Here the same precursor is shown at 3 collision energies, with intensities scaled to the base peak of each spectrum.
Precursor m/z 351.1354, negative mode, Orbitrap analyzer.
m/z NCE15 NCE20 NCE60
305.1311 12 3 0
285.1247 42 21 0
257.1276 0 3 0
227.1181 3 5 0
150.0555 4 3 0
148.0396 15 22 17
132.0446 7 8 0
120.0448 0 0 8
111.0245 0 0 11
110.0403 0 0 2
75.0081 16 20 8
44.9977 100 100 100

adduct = [M+HCOO]-
fragments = 305.1311 C16H18FN2O3-; 285.1247 C16H17N2O3-; 148.0396 C8H6NO2-
formula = C16H19FN2O3
smiles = Cn1cccc1C(O)CCNC(=O)COc1ccccc1F
